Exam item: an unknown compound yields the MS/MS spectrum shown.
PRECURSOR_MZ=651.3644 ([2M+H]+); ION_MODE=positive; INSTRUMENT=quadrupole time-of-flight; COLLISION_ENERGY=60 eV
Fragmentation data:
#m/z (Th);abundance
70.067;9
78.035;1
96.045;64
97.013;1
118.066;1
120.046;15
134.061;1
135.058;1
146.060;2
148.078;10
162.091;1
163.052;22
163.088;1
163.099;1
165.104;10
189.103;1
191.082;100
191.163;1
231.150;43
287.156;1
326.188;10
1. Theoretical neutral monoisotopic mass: 325.1790
2. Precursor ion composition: C38H47N6O4+
3. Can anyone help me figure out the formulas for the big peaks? 326.188 C19H24N3O2+; 231.150 C14H19N2O+; 191.082 C10H11N2O2+; 165.104 C9H13N2O+; 163.052 C8H7N2O2+; 148.078 C9H10NO+; 120.046 C7H6NO+; 96.045 C5H6NO+
4. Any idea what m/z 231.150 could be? C14H19N2O+
5. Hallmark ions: 70.067 = pyrrolinium (proline/pyrrolidine immonium)
6. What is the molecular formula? C19H23N3O2
7. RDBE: 10
8. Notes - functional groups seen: urea, benzene ring, pyridine, pyrrolidine
9. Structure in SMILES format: CCCc1ccccc1NC(=O)N1CCC(Oc2cccnc2)C1
10. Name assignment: N-(2-propylphenyl)-3-(pyridin-3-yloxy)pyrrolidine-1-carboxamide
